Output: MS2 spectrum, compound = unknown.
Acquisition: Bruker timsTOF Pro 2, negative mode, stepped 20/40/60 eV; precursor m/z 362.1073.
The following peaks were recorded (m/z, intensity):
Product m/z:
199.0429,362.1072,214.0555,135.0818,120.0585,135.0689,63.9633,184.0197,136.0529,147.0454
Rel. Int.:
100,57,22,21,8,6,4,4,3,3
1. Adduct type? [M-H]-
2. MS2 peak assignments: 214.0555 C9H12NO3S-; 199.0429 C9H11O3S-; 147.0454 C9H7O2-; 135.0818 C9H11O-; 135.0689 C8H9NO-; 120.0585 C8H8O-; 63.9633 O2S-
3. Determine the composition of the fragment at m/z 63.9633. O2S-
4. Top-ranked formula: C18H21NO5S
5. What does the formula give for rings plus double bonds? 9
6. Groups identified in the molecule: carboxylic acid, methoxy, sulfonamide, benzene ring
7. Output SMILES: c1cccc(CC(NS(=O)(=O)c2ccc(OC)c(C)c2C)C(=O)O)c1
